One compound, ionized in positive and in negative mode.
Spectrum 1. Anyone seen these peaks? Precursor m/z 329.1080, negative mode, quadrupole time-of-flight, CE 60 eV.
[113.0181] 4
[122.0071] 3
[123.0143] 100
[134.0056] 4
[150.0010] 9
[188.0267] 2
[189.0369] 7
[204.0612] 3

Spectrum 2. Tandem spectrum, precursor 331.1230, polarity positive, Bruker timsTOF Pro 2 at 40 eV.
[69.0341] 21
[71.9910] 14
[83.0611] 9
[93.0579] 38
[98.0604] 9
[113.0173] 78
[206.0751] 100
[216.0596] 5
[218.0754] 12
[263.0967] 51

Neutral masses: 330.1153 from 329.1080 as [M-H]-; 330.1157 from 331.1230 as [M+H]+.
Give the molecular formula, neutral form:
C16H18N4O2S
Annotated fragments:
from the [M-H]- precursor, 150.0010 C7H4NOS-; 134.0056 C7H4NS-; 123.0143 C6H5NS-; 113.0181 C4H5N2S-
Predicted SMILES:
Cn1ccnc1Sc1ccc(NC(=O)CNC(=O)C2CC2)cc1
